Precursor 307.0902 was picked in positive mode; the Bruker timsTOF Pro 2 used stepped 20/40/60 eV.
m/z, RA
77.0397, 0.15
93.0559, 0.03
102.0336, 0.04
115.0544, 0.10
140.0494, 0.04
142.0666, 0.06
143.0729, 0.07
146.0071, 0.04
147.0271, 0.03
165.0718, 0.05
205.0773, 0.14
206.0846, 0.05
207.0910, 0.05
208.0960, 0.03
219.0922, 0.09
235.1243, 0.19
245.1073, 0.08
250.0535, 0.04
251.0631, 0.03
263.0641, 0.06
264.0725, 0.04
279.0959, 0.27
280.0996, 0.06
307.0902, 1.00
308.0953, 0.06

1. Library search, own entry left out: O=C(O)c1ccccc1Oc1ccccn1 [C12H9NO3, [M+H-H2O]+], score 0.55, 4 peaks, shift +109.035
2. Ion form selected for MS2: [M+H-NH3]+
3. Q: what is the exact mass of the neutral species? 323.1092
4. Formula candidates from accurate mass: C18H17N3OS (+0.7 ppm), C10H13N9O4 (+1.3 ppm), C13H17F4N3S (+4.8 ppm), C11H19F5NO2P (+6.5 ppm), C10H13F4N7O (-7.1 ppm); 54 CHNOPSFCl formulas within 10 ppm
5. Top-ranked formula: C18H17N3OS
6. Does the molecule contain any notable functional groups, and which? amide, thioether, benzene ring
7. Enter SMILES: c1ccc2c(SC(CC)C(N)=O)nnc(-c3ccccc3)c2c1
